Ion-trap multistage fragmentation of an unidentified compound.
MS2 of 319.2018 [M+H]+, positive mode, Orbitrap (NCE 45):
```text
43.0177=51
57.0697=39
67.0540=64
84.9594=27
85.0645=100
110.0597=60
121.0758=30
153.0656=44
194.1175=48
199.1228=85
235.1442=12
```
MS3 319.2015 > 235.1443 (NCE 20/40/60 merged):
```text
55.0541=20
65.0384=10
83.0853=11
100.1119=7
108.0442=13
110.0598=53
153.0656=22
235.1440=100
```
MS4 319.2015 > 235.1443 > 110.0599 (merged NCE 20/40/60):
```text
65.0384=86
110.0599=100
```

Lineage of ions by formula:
C18H27N2O3+ -(C5H8O)-> C13H19N2O2+ -(C7H11NO)-> C6H8NO+
Q: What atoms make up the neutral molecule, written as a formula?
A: C18H26N2O3
Q: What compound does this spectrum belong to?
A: N-cyclohexyl-N'-[4-(tetrahydro-2-furanylmethoxy)phenyl]urea
Q: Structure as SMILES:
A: O=C(Nc1ccc(OCC2CCCO2)cc1)NC1CCCCC1
